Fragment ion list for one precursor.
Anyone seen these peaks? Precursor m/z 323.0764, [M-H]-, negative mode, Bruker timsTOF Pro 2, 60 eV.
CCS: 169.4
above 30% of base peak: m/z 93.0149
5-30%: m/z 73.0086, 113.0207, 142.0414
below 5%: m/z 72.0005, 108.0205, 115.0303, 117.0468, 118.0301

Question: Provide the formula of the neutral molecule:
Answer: C17H10F2N4O
Question: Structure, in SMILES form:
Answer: N#Cc1ccc(-n2nccc2NC(=O)c2ccc(F)cc2F)cc1
